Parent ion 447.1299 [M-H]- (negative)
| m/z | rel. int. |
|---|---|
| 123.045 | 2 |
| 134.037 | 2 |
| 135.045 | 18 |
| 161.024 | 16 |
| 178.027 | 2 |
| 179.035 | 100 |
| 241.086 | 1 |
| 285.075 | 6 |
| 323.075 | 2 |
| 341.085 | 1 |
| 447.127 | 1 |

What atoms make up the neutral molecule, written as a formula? C22H24O10
MS2 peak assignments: 285.075 C16H13O5-, 179.035 C9H7O4-, 161.024 C9H5O3-, 135.045 C8H7O2-
Losses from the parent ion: C6H10O5 (an anhydrohexose) to 285.075
Which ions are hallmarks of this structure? 179.035 = caffeate
Metabolite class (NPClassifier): Shikimates and Phenylpropanoids; Phenylpropanoids (C6-C3); Cinnamic acids and derivatives
Compound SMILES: O=C(C=Cc1ccc(O)c(O)c1)OCc1ccccc1OC1OC(CO)C(O)C(O)C1O
State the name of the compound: populoside
Associated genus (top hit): Populus
Instrument: Orbitrap ID-X
Collision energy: NCE 30
